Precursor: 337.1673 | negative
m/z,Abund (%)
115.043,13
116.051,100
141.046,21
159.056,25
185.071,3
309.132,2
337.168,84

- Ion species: [M-H]-
- State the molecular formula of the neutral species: C19H22N4O2
- Top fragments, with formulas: 185.071 C11H9N2O-, 159.056 C9H7N2O-, 141.046 C9H5N2-, 116.051 C8H6N-, 115.043 C8H5N-
- From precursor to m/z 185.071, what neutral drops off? C8H12N2O
- Annotated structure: c12cc[nH]c1cccc2C(=O)NC1CCCOC1c1cnn(CC)c1
- Instrument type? Bruker timsTOF Pro 2
- Collision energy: 40 eV
- Collision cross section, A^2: 181.0
